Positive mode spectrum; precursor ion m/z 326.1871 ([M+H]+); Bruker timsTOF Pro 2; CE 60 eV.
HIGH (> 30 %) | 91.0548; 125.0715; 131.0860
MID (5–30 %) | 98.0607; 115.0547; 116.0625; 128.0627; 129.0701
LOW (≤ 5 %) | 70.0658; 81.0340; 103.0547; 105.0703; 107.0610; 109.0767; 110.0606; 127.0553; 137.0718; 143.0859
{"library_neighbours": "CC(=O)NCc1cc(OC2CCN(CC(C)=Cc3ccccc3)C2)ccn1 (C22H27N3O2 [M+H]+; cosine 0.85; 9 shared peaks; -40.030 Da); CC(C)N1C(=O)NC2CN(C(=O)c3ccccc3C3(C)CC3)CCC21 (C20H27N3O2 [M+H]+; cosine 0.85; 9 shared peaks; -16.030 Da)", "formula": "C19H23N3O2", "fragments": "131.0860 C10H11+; 129.0701 C10H9+; 125.0715 C6H9N2O+; 116.0625 C9H8+; 91.0548 C7H7+", "diagnostic_ions": "91.0548 = benzyl/tropylium", "smiles": "C1CCC(N(C)C(=O)Cn2cnc(C)c(C)c2=O)c2ccccc21"}
